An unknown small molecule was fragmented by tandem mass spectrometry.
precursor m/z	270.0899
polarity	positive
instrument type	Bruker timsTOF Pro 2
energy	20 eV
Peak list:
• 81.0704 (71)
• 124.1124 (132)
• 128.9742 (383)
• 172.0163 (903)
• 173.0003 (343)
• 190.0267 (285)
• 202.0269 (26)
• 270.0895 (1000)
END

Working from [M+H]+: M = 270.0899 - 1.0073 = 269.0826 Da.
Taking C13H16ClNO3 from the 26 candidates at 10 ppm (+2.8 ppm error, RDBE 6).
Working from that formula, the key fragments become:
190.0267 C7H9ClNO3+, loss of C6H8
173.0003 C7H6ClO3+, loss of C6H11N
172.0163 C7H7ClNO2+, loss of C6H10O
128.9742 C5H2ClO2+, loss of C8H15NO
124.1124 C8H14N+, loss of C5H3ClO3
81.0704 C6H9+, loss of C7H8ClNO3
Cleaved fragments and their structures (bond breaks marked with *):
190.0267 *OCCN(*)C(=O)c1ccc(Cl)o1
172.0163 *CCN(*)C(=O)c1ccc(Cl)o1
128.9742 *C(=O)c1ccc(Cl)o1
81.0704 *C1CCCCC1*
The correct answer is 4-(5-chlorofuran-2-carbonyl)-octahydro-2H-1,4-benzoxazine, C13H16ClNO3, SMILES O=C(c1ccc(Cl)o1)N1CCOC2CCCCC21.
